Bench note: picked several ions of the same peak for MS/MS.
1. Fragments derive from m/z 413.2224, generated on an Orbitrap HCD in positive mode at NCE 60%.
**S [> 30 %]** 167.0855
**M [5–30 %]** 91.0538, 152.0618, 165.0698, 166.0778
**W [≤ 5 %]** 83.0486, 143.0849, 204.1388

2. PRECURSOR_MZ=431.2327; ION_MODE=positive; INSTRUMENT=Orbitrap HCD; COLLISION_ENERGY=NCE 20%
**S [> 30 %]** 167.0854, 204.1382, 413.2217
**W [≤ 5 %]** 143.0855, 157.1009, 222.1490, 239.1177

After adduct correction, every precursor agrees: 430.2257 from 413.2224 as [M+H-H2O]+, 430.2254 from 431.2327 as [M+H]+.
Suggest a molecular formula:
C27H30N2O3
Note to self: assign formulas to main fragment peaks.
from the [M+H]+ precursor, 413.2217 C27H29N2O2+, 222.1490 C13H20NO2+, 204.1382 C13H18NO+, 167.0854 C13H11+, 143.0855 C11H11+
Propose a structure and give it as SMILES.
C(NC(=O)NCC(O)(c1ccccc1)C1CCOCC1)(c1ccccc1)c1ccccc1
